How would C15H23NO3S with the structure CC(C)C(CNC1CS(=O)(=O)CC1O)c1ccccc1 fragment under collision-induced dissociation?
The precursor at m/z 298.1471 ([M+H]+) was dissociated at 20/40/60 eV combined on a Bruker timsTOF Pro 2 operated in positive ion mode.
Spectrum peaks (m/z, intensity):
strong (>30%): 298.1475 105.0704 91.0548
medium (5-30%): 152.0380
weak (<5%): 147.1171
